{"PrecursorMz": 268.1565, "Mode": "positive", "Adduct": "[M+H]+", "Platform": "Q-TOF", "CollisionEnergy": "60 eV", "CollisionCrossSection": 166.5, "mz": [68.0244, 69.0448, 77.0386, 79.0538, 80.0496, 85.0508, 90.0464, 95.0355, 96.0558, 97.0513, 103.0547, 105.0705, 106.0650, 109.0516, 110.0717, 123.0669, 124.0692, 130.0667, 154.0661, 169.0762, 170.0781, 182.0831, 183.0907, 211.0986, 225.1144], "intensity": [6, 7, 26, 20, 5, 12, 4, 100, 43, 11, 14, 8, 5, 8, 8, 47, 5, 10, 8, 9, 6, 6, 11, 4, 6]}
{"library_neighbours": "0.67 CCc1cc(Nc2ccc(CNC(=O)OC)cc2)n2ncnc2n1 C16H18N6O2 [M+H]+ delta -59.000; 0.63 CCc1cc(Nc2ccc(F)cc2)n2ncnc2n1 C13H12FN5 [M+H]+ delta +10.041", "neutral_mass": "267.1484", "formula": "C15H17N5", "fragments": "106.0650 C7H8N+; 105.0705 C8H9+; 103.0547 C8H7+; 79.0538 C6H7+; 77.0386 C6H5+", "smiles": "CCc1ccc(Nc2cc(CC)nc3ncnn23)cc1", "name": "5-ethyl-N-(4-ethylphenyl)-[1,2,4]triazolo[1,5-a]pyrimidin-7-amine"}
